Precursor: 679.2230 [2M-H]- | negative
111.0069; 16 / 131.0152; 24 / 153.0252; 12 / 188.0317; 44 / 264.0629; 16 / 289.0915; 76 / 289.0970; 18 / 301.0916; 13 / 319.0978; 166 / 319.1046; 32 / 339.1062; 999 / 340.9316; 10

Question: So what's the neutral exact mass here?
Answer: 340.1147
Question: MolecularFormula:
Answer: C15H15F3N4O2
Question: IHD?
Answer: 9
Question: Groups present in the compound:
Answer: amide; benzene ring; aryl fluoride
Question: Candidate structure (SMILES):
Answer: CN(CC1OCCC1c1ncn[nH]1)C(=O)c1cc(F)c(F)cc1F
Question: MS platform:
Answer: Bruker timsTOF Pro 2
Question: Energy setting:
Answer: 40 eV
Question: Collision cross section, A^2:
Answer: 239.2
